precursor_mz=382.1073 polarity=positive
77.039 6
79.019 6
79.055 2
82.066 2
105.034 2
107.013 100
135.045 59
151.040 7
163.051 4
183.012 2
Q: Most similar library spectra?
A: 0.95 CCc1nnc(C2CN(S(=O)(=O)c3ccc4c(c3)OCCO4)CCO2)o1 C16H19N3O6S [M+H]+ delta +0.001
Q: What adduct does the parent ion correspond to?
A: [M+H]+
Q: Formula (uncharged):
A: C16H19N3O6S
Q: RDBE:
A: 9
Q: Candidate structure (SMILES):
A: Cc1noc(C2CCC(CNS(=O)(=O)c3ccc4c(c3)OCCO4)O2)n1
Q: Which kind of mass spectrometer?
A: Bruker timsTOF Pro 2
Q: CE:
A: 60 eV
Q: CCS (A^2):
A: 183.5
